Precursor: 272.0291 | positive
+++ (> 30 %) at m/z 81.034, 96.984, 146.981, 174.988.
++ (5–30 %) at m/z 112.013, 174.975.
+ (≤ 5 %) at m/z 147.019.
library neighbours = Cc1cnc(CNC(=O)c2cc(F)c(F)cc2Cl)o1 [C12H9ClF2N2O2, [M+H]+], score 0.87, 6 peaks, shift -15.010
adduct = [M+H]+
candidate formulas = C15H10ClNS (-1.6 ppm), C12H8ClF2NO2 (+2.4 ppm), C8HF4N7 (-4.2 ppm), C13H3F2N3O2 (+9.2 ppm); 37 CHNOPSFCl formulas within 10 ppm
formula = C12H8ClF2NO2
smiles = O=C(NCc1ccco1)c1cc(F)c(F)cc1Cl
instrument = Bruker timsTOF Pro 2
collision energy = 60 eV
